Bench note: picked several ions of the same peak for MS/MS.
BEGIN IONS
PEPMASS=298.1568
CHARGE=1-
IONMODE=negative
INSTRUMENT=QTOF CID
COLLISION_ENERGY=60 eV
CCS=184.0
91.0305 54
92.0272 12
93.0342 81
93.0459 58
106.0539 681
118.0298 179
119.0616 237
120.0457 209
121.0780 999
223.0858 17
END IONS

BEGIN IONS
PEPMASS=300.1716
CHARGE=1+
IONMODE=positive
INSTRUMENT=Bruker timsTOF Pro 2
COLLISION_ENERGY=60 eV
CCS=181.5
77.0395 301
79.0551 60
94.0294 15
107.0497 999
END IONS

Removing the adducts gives 299.1641 from 298.1568 as [M-H]-; 299.1643 from 300.1716 as [M+H]+.
{"formula": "C17H21N3O2", "fragments": "from the [M-H]- precursor, 121.0780 C7H9N2-; 120.0457 C7H6NO-; 119.0616 C7H7N2-; 118.0298 C7H4NO-; 106.0539 C6H6N2-", "smiles": "CCOc1ccc(CNC(=O)c2cnc(CC)nc2C)cc1", "name": "N-[(4-ethoxyphenyl)methyl]-2-ethyl-4-methylpyrimidine-5-carboxamide"}
